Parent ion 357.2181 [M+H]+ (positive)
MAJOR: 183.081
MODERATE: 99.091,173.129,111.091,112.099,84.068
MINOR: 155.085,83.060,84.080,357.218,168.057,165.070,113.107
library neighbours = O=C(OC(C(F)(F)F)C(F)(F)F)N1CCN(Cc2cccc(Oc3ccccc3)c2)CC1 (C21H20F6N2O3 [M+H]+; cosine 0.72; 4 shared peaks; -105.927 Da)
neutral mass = 356.2100
candidate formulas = C21H28N2O3 (+2.3 ppm), C20H33ClO3 (-2.8 ppm), C19H30F2N2S (+2.9 ppm), C13H32N4O5S (+4.2 ppm); 22 CHNOPSFCl formulas within 5 ppm
formula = C21H28N2O3
rdbe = 9
groups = alcohol; tertiary amine; benzene ring; piperazine
smiles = c1ccc(Oc2cccc(CN3CCN(CCOCCO)CC3)c2)cc1
instrument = Orbitrap ID-X
collision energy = NCE 45
